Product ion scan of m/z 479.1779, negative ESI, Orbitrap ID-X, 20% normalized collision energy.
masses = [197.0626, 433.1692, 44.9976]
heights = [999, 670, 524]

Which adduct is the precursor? [M+HCOO]-. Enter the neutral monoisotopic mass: 434.1788. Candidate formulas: C21H27FN4O3S (+2.1 ppm), C14H32Cl2N6O5 (-3.3 ppm), C17H33ClF2N2O4S (-4.8 ppm); 93 CHNOPSFCl formulas within 5 ppm. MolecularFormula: C21H27FN4O3S. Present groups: amide, sulfone, benzene ring, piperidine, pyrimidine, aryl fluoride. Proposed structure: CC(C)S(=O)(=O)c1ccc(CC(=O)NCC2CCN(c3ncc(F)cn3)CC2)cc1.
